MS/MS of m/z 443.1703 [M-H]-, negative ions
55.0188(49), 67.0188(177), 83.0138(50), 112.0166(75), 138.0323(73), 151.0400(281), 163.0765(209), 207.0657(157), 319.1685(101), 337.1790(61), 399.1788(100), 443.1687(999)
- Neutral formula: C24H28O8
- Proposed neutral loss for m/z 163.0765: C14H16O6
- Give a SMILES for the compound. CC1OC2OC(=O)C3(C)CC4=C(CO)C5=C(CC(=O)C4(C)C(C1=O)C23)C(C)(C)OC(=O)C5
- Compound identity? Purpurogenolide E
- Occurrence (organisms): Penicillium purpurogenum
- Instrument: Orbitrap ID-X, MSn scans merged into one pseudo-MS2
- Which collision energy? NCE 20/40/45/60 merged
